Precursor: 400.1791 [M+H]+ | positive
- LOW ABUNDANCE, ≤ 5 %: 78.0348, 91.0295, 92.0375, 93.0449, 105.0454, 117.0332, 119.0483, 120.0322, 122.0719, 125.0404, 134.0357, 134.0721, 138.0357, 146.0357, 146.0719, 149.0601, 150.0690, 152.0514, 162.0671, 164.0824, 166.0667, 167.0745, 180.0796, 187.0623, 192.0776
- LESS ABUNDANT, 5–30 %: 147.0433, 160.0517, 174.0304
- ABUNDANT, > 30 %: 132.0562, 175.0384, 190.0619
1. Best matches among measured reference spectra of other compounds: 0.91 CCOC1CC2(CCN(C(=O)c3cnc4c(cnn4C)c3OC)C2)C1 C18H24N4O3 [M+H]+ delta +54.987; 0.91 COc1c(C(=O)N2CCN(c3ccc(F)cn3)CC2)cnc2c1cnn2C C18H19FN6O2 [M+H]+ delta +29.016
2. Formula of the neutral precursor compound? C20H22FN5O3
3. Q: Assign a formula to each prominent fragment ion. 152.0514 C8H7FNO+, 132.0562 C7H6N3+, 119.0483 C8H7O+
4. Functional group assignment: amide; methoxy; aniline nitrogen; benzene ring; pyridine; piperazine; pyrazole
5. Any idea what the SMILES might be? COc1cc(N2CCN(C(=O)c3cnc4c(cnn4C)c3OC)CC2)ccc1F
6. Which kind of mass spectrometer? Bruker timsTOF Pro 2
7. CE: 60 eV
8. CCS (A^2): 200.0
